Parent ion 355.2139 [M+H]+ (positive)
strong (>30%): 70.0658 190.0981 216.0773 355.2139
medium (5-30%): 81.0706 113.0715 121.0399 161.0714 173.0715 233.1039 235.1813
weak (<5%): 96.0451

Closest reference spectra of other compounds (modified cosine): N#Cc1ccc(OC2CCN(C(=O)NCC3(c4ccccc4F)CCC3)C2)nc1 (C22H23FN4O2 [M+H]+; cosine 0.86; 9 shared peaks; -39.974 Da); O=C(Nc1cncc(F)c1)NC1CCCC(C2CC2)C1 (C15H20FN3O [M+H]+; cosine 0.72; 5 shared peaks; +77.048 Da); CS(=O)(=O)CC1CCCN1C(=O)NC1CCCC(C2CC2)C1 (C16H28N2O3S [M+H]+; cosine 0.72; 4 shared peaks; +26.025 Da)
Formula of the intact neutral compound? C20H26N4O2
Fragment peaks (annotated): 235.1813 C14H23N2O+, 233.1039 C11H13N4O2+, 216.0773 C11H10N3O2+, 190.0981 C10H12N3O+, 161.0714 C9H9N2O+, 113.0715 C5H9N2O+, 81.0706 C6H9+, 70.0658 C4H8N+
Anything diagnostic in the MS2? 70.0658 = pyrrolinium (proline/pyrrolidine immonium)
What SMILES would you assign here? N#Cc1ccc(OC2CCN(C(=O)NC3CCC4CCCC4C3)C2)nc1
Common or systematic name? 3-[(5-cyanopyridin-2-yl)oxy]-N-(octahydro-1H-inden-5-yl)pyrrolidine-1-carboxamide
MS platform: Bruker timsTOF Pro 2
Energy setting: 20/40/60 eV combined
CCS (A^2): 197.5
